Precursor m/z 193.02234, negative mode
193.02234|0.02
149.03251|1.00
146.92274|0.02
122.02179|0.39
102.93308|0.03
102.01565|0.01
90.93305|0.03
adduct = [M-H]-
neutral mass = 194.0303
formula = C6H5F3N2O2
precursor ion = C6H4F3N2O2-
fragments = 149.03251 C5H4F3N2-
neutral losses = CO2 (carbon dioxide) to 149.03251
groups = carboxylic acid; pyrazole; trifluoromethyl
smiles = Cn1ncc(C(F)(F)F)c1C(=O)O
name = 1-Methyl-4-(trifluoromethyl)-1H-pyrazole-5-carboxylic acid
instrument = Orbitrap ID-X
collision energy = 15% (normalized)
